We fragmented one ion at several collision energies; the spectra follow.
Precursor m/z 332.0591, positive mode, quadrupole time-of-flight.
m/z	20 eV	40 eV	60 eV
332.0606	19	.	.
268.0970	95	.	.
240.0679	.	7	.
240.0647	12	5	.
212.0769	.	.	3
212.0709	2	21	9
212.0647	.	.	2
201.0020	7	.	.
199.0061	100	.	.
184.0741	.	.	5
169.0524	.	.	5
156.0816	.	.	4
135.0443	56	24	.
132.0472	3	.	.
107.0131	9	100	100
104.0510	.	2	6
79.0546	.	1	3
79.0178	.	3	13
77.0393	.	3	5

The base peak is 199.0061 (C8H7O4S+) when the collision energy is low and 107.0131 (C6H3O2+) when it is high.
{"adduct": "[M+H-H2O]+", "fragments": "199.0061 C8H7O4S+, 135.0443 C8H7O2+, 107.0131 C6H3O2+, 79.0178 C5H3O+", "formula": "C16H15NO6S", "smiles": "CN(c1ccccc1C(=O)O)S(=O)(=O)c1cccc2c1OCCO2"}
